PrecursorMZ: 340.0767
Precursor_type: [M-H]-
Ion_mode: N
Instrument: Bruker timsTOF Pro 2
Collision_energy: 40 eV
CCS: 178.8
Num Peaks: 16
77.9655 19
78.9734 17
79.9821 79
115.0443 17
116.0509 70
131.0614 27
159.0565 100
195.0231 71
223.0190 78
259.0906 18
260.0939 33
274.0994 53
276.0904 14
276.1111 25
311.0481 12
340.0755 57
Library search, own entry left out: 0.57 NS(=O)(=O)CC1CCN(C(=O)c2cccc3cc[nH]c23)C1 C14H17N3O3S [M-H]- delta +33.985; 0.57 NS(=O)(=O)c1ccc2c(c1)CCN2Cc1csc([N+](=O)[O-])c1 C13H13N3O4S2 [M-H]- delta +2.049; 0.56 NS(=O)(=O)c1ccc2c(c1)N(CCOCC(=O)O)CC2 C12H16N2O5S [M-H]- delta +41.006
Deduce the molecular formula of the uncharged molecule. C17H15N3O3S
What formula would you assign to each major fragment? 195.0231 C8H7N2O2S-, 159.0565 C9H7N2O-, 79.9821 H2NO2S-
Tentative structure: NS(=O)(=O)c1ccc2c(c1)N(C(=O)c1cc3ccccn3c1)CC2
Which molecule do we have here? 1-(indolizine-2-carbonyl)-2,3-dihydro-1H-indole-6-sulfonamide
